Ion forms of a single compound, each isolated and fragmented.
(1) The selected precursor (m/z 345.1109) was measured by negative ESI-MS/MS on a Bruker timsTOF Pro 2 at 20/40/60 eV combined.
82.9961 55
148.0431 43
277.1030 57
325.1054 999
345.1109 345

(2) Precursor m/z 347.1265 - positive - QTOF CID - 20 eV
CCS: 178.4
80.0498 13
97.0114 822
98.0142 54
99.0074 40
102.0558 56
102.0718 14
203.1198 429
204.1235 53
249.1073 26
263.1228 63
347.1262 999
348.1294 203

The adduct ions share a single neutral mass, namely 346.1182 from 345.1109 as [M-H]-; 346.1192 from 347.1265 as [M+H]+.
Question: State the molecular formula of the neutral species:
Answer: C15H23FN2O2S2
Question: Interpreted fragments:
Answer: from the [M-H]- precursor, 325.1054 C15H21N2O2S2-; 277.1030 C14H17N2O2S-; 148.0431 C5H10NO2S-; 82.9961 C4H3S-
Question: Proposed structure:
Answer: CSCCC(O)C(=O)NCC1CC(F)CN1Cc1cccs1
